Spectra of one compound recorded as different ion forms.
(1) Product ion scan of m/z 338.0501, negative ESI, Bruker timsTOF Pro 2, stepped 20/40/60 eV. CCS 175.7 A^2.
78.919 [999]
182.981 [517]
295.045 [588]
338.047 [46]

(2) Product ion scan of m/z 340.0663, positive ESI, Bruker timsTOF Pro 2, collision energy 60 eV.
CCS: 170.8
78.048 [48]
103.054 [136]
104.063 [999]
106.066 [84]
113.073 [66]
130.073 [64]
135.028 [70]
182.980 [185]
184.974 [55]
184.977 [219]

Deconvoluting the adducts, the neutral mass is 339.0574 from 338.0501 as [M-H]-; 339.0590 from 340.0663 as [M+H]+.
- MolecularFormula: C14H18BrN3O2
- Write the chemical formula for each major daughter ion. from the [M+H]+ precursor, 182.980 C8H8Br+, 106.066 C7H8N+, 104.063 C8H8+, 103.054 C8H7+, 78.048 C6H6+
- Propose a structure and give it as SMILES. CC(C(=O)NC1CCN(C(N)=O)C1)c1ccc(Br)cc1
